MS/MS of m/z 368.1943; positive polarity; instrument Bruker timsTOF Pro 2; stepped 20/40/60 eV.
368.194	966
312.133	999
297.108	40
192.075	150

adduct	[M+Na]+
neutral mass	345.2052
candidate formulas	C19H27N3O3 (-0.5 ppm), C13H28N7O2P (+2.5 ppm), C9H28FN9O2S (-5.8 ppm), C18H32ClNO3 (-5.8 ppm), C15H23N9O (+7.3 ppm); 26 CHNOPSFCl formulas within 10 ppm
formula	C19H27N3O3
name	N-{[2-(tert-butoxy)-4-methylphenyl]methyl}-5-methoxy-1,3-dimethyl-1H-pyrazole-4-carboxamide
smiles	COc1c(C(=O)NCc2ccc(C)cc2OC(C)(C)C)c(C)nn1C
